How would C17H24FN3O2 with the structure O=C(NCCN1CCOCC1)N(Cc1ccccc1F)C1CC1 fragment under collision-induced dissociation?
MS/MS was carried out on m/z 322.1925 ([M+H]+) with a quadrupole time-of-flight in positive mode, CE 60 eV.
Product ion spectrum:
Big peaks at m/z 109.045 [C7H6F+].
Mid-size peaks at m/z 83.029 114.092 [C6H12NO+].
Small peaks at m/z 70.066 [C4H8N+] 98.060 [C5H8NO+].
